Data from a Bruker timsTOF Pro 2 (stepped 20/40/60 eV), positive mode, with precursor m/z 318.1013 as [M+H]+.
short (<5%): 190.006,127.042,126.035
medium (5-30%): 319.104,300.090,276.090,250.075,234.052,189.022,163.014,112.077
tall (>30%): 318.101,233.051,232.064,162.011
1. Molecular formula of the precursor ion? C16H17ClN3O2+
2. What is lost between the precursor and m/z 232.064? C4H6O2
3. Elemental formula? C16H16ClN3O2
4. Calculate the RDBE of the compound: 10
5. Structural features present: amide; lactam; benzene ring; pyridine; aryl chloride
6. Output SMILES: CC1CC(=O)NCCN1C(=O)c1ccc2ccc(Cl)cc2n1
